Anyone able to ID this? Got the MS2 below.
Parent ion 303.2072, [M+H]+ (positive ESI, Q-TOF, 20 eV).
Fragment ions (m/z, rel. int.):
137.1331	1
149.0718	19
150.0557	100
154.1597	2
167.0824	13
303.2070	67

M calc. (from [M+H]+): 303.2072 - 1.0073 = 302.1999 Da
Taking C18H26N2O2 from the 11 candidates at 10 ppm (+1.6 ppm error, RDBE 7).
Subformula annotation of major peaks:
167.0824 C8H11N2O2+, loss of C10H16
150.0557 C8H8NO2+, loss of C10H19N
149.0718 C8H9N2O+, loss of C10H18O
Pieces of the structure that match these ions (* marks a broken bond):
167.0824 *NC(=O)c1c(C)cc(C)[nH]c1=O
150.0557 *C(=O)c1c(C)cc(C)[nH]c1=O
The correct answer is N-(decahydronaphthalen-2-yl)-4,6-dimethyl-2-oxo-1,2-dihydropyridine-3-carboxamide, C18H26N2O2, SMILES Cc1cc(C)c(C(=O)NC2CCC3CCCCC3C2)c(=O)[nH]1.
